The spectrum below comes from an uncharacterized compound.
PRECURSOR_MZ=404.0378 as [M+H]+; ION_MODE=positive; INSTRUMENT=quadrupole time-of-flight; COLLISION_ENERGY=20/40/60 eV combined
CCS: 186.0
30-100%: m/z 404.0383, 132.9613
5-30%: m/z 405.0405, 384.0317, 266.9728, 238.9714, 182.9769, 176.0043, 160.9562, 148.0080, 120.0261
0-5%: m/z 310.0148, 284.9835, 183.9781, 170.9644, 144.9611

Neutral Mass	403.0302
Precursor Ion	C16H14Cl2F2N3O3+
Fragments	384.0317 C16H13Cl2FN3O3+; 266.9728 C11H5Cl2N2O2+; 120.0261 C4H4F2NO+
Neutral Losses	FH (hydrogen fluoride) to 384.0317
Formula	C16H13Cl2F2N3O3
Rdbe	10
Groups	amide; benzene ring; aryl chloride
Smiles	Clc1cccc(Oc2ccc(C(=O)N3CCOCC(F)(F)C3)nn2)c1Cl
Name	4-[6-(2,3-dichlorophenoxy)pyridazine-3-carbonyl]-6,6-difluoro-1,4-oxazepane
